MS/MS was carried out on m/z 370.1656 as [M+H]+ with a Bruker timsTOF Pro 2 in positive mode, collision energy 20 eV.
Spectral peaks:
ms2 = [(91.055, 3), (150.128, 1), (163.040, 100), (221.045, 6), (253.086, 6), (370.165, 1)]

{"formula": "C21H23NO5", "smiles": "CC(C)N(Cc1ccccc1)C(=O)COC(=O)c1ccc2c(c1)OCCO2"}
